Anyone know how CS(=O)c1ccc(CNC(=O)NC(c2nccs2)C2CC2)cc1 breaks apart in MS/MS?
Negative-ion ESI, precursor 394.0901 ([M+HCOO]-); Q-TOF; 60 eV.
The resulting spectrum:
{"msms": [[83.9919, 29], [107.0259, 3], [118.0296, 23], [120.0449, 8], [121.0392, 6], [122.0491, 10], [138.0140, 4], [150.0020, 100], [162.0678, 7], [179.0007, 3], [179.0052, 18], [199.0884, 3]]}
CCS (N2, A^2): 196.0
